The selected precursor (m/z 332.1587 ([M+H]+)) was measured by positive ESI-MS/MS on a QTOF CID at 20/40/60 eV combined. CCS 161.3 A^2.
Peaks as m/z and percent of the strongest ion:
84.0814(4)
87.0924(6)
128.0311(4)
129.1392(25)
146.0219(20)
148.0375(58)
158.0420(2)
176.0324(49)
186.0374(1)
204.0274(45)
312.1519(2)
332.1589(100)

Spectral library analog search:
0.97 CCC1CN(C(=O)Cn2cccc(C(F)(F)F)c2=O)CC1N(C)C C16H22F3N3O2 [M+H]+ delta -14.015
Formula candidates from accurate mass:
C15H20F3N3O2 (+2.0 ppm), C13H17N9O2 (+2.7 ppm), C13H19F6N3 (+9.4 ppm); 43 CHNOPSFCl formulas within 10 ppm
Empirical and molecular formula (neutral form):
C15H20F3N3O2
Which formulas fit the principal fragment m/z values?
204.0274 C8H5F3NO2+; 176.0324 C7H5F3NO+; 148.0375 C6H5F3N+; 146.0219 C6H3F3N+; 129.1392 C7H17N2+
DBE:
6
What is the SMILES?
CC1CN(C(=O)Cn2cccc(C(F)(F)F)c2=O)CC1N(C)C
